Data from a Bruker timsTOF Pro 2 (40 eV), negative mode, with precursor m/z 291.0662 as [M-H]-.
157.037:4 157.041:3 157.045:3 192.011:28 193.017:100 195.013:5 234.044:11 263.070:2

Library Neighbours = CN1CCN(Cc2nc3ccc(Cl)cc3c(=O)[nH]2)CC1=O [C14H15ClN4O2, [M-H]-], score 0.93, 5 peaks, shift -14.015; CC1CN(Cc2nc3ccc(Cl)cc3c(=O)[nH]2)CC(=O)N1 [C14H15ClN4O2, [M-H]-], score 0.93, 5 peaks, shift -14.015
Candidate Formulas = C16H14F2OS (+0.5 ppm), C13H13ClN4O2 (+2.6 ppm), C19H8N4 (-4.9 ppm); 56 CHNOPSFCl formulas within 10 ppm
Formula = C13H13ClN4O2
Fragments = 234.044 C11H9ClN3O-; 193.017 C9H6ClN2O-; 157.041 C9H5N2O-
Rdbe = 9
Groups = lactam; tertiary amine; benzene ring; piperazine; pyrimidine; aryl chloride
Smiles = O=C1CN(Cc2nc3ccc(Cl)cc3c(=O)[nH]2)CCN1
